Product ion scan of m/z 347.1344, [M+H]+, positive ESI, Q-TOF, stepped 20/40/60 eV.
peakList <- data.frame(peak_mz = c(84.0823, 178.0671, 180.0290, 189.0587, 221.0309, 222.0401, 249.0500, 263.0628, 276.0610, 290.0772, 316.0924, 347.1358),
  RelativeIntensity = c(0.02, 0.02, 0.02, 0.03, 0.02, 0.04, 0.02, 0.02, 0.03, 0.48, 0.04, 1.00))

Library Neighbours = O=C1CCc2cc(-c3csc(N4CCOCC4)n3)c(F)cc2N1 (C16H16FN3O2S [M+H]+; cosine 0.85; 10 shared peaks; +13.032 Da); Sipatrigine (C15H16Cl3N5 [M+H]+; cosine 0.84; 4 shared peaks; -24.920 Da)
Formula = C17H19FN4OS
Precursor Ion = C17H20FN4OS+
Neutral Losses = CH5N (methylamine) to 316.0924
Rdbe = 10
Smiles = CN1CCN(c2nc(-c3cc4c(cc3F)NC(=O)CC4)cs2)CC1
